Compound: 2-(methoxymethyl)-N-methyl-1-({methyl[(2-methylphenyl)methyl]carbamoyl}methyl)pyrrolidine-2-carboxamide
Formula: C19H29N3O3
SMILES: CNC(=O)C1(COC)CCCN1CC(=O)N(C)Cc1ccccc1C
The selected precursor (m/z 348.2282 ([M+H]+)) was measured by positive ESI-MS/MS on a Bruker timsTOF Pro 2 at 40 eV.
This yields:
82.066	7	C5H8N+
96.081	14	C6H10N+
98.060	5	C5H8NO+
105.070	25	C8H9+
114.092	100	C6H12NO+
126.092	77	C7H12NO+
153.103	28	C8H13N2O+
169.098	3	C8H13N2O2+
185.128	6	C9H17N2O2+
245.166	2	C15H21N2O+
285.159	3	C17H21N2O2+
289.191	17	C17H25N2O2+
